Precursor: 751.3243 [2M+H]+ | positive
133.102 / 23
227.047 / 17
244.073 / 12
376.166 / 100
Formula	C22H21N3O3
Smiles	c1(C)ccc(C)c(C(C)NC(=O)Cn2cnc3c(oc4ccccc43)c2=O)c1
Instrument	Bruker timsTOF Pro 2
Collision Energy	40 eV
Ccs	259.7
